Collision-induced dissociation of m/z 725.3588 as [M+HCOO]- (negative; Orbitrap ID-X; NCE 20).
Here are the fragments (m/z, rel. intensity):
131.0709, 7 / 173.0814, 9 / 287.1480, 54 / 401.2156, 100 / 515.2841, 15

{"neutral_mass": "680.3619", "formula": "C32H56O15", "precursor_ion": "C33H57O17-", "smiles": "C(C)(=O)OC(C(=O)OC(C(=O)OC(C(=O)OC(C(=O)OCC(O)C(O)C(O)C(O)CO)C(C)CC)C(C)CC)C(C)CC)C(C)CC"}
